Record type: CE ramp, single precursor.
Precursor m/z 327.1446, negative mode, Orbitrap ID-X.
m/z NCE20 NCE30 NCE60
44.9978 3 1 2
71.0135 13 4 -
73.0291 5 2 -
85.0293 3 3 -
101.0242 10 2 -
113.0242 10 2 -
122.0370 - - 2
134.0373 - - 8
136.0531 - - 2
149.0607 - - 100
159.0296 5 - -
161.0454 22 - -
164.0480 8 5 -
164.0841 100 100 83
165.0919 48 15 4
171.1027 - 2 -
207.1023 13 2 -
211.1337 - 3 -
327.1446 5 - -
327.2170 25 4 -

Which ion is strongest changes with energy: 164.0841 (C10H12O2-) at the low end, 149.0607 (C9H9O2-) at the high end.
Q: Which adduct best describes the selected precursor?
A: [M-H]-
Q: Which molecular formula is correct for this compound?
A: C16H24O7
Q: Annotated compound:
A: Zataroside B
Q: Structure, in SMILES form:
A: Cc1cc(O)c(C(C)C)cc1OC1OC(CO)C(O)C(O)C1O
